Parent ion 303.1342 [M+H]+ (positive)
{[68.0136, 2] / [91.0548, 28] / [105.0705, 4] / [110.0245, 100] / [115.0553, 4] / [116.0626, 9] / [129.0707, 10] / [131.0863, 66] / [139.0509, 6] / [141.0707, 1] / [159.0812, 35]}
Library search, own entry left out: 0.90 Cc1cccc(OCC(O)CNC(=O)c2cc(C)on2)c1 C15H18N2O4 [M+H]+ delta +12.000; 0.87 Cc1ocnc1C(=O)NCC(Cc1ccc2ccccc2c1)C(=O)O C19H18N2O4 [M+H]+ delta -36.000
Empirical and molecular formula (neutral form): C16H18N2O4
Can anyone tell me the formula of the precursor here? C16H19N2O4+
What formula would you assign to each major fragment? 159.0812 C11H11O+, 131.0863 C10H11+, 110.0245 C5H4NO2+
Which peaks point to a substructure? 91.0548 = benzyl/tropylium
SMILES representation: Cc1ccccc1CC(CNC(=O)c1ncoc1C)C(=O)O
Annotated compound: 3-[(5-methyl-1,3-oxazol-4-yl)formamido]-2-[(2-methylphenyl)methyl]propanoic acid
Which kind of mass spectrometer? Bruker timsTOF Pro 2
Collision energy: 40 eV
CCS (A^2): 166.0
